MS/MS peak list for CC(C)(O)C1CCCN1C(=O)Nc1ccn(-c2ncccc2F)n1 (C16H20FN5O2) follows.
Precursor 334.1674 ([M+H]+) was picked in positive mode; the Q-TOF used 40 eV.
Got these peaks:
84.0820 : 4% [C5H10N+] / 95.0867 : 7% [C7H11+] / 96.0256 : 2% [C5H3FN+]
97.0890 : 2% [C6H11N+] / 112.1132 : 45% [C7H14N+] / 134.0410 : 2%
138.0921 : 3% / 149.0524 : 9% / 162.0473 : 2% [C8H5FN3+]
179.0736 : 16% [C8H8FN4+] / 205.0528 : 100% [C9H6FN4O+] / 222.0794 : 2% [C9H9FN5O+]
